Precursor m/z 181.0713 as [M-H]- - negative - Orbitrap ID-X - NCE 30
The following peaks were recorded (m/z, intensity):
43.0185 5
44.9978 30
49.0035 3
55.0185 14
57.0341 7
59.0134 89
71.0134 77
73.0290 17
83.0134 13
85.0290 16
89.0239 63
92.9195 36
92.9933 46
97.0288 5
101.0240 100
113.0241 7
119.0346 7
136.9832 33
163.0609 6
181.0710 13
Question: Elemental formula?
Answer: C6H14O6
Question: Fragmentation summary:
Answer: 101.0240 C4H5O3-; 71.0134 C3H3O2-; 59.0134 C2H3O2-
Question: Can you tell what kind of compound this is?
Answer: Organic oxygen compounds > Organooxygen compounds > Carbohydrates and carbohydrate conjugates
Question: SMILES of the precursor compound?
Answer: OCC(O)C(O)C(O)C(O)CO
Question: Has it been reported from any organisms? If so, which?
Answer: Theonella swinhoei, Aronia melanocarpa and others
